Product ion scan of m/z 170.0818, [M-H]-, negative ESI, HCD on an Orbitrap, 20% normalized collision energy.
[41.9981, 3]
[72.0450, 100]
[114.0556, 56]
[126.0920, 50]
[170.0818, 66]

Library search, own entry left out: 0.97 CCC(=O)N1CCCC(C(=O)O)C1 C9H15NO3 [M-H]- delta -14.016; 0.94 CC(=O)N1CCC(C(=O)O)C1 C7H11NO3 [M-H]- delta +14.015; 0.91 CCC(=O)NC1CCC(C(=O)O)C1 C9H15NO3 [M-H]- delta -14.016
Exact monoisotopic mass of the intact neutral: 171.0895
Which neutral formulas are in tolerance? C8H13NO3 (-2.7 ppm)
Suggest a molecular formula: C8H13NO3
Determine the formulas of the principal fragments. 126.0920 C7H12NO-, 114.0556 C5H8NO2-, 72.0450 C3H6NO-
Putative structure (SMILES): CCC(=O)N1CCC(C(=O)O)C1
Structure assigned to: 1-propanoylpyrrolidine-3-carboxylic acid
